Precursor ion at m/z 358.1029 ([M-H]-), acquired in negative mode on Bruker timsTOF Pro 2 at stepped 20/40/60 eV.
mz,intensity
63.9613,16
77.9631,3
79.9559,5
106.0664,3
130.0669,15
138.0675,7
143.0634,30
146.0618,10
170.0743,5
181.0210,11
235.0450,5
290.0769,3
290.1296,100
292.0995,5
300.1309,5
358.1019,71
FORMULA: C18H18FN3O2S
RDBE: 11
SMILES: Cc1ccc(CS(=O)(=O)NCc2ccccc2-n2ccnc2)c(F)c1
